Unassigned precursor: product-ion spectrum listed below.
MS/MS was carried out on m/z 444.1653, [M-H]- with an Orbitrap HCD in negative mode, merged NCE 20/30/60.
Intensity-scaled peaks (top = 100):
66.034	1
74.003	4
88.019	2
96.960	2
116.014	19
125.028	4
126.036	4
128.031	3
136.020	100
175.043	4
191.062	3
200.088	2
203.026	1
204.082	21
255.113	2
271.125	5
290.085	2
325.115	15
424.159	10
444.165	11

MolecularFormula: C22H22F3N5O2
Structure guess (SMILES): CCc1c(C(=O)N(CC)CC(=O)Nc2c(F)cccc2F)nnn1Cc1ccc(F)cc1
